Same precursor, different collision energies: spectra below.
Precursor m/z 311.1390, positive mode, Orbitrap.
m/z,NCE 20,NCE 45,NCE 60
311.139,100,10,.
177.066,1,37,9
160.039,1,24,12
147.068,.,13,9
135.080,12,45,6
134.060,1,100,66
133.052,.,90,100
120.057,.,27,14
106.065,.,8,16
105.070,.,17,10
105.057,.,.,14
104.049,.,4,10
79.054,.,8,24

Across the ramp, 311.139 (C18H19N2O3+) is the base peak at the low end and 133.052 (C8H7NO+) at the high end.
Question: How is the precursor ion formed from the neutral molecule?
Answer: [M+H]+
Question: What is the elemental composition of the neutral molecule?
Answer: C18H18N2O3
Question: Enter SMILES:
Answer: COc1ccc(CCNC(=O)c2cc3nc(C)ccc3o2)cc1
